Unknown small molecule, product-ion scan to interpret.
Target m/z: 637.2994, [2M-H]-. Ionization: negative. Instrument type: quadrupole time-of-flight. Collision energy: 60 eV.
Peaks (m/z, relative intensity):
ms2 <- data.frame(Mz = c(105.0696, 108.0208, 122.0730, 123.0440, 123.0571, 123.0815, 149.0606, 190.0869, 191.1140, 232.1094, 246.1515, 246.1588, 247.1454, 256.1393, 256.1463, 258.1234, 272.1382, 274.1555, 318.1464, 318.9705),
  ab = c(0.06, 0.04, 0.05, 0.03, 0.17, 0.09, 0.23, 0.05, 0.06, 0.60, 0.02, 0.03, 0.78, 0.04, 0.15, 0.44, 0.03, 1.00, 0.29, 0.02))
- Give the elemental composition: C16H21N3O4
- Report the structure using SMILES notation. CCc1cc(C(=O)Nc2cnn(C(C)(C)C(=O)O)c2)oc1CC
- Identified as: 2-[4-(4,5-diethylfuran-2-amido)-1H-pyrazol-1-yl]-2-methylpropanoic acid
